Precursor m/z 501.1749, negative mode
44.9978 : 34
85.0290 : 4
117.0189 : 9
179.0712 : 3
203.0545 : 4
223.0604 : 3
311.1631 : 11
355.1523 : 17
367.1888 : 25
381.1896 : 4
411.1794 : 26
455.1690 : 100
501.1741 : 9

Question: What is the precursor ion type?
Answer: [M+HCOO]-
Question: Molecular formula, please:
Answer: C25H28O8
Question: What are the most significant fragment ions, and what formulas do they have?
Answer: 455.1690 C25H27O8-; 411.1794 C24H27O6-; 367.1888 C23H27O4-; 355.1523 C21H23O5-; 311.1631 C20H23O3-; 179.0712 C10H11O3-; 85.0290 C4H5O2-; 44.9978 CHO2-
Question: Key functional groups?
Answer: lactone; alcohol
Question: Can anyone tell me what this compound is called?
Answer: Dehydroaustinol
Question: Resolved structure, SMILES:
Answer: C=C1C2(C=CC(=O)OC2(C)C)CCC2(C)C13OC14C(=O)OC(C)(C(=C)C12C(=O)OC4C)C3O
Question: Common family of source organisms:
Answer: Trichocomaceae
Question: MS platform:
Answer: Orbitrap ID-X
Question: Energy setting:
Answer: NCE 20
